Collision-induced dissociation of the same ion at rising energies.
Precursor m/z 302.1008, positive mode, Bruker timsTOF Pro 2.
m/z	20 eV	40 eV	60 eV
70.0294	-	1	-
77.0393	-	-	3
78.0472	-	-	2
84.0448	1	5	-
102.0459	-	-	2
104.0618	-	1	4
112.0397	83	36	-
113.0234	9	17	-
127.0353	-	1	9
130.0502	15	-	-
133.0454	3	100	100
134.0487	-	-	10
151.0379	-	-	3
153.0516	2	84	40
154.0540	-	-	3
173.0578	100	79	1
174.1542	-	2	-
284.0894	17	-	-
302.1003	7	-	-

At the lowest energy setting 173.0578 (C9H8F3+) is the base peak; at the highest, 133.0454 (C9H6F+) is.
ADDUCT: [M+H]+
FRAGMENTS: 284.0894 C14H13F3NO2+, 173.0578 C9H8F3+, 153.0516 C9H7F2+, 133.0454 C9H6F+, 130.0502 C5H8NO3+, 113.0234 C5H5O3+, 112.0397 C5H6NO2+
FORMULA: C14H14F3NO3
SMILES: CC(NC(=O)C1CC1C(=O)O)c1ccc(C(F)(F)F)cc1
NAME: 2-({1-[4-(trifluoromethyl)phenyl]ethyl}carbamoyl)cyclopropane-1-carboxylic acid
